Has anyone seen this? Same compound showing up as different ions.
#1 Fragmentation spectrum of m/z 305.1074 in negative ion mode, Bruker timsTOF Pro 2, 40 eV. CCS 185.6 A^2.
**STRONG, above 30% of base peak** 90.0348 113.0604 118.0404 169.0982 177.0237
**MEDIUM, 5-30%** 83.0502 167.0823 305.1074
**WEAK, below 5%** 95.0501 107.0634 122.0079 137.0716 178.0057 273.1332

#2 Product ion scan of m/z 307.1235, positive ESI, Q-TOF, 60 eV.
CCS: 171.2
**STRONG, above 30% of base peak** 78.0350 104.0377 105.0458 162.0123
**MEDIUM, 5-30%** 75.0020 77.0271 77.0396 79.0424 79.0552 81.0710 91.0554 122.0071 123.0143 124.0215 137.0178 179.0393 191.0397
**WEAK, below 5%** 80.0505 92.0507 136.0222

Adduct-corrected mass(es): 306.1147 from 305.1074 as [M-H]-, 306.1162 from 307.1235 as [M+H]+.
Which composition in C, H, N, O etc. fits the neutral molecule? C14H18N4O2S
What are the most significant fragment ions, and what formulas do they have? from the [M+H]+ precursor, 191.0397 C8H7N4S+; 179.0393 C7H7N4S+; 162.0123 C7H4N3S+; 79.0552 C6H7+; 78.0350 C5H4N+
Tentative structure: OCC1(CNc2nnc(-c3ccccn3)s2)CCOCC1
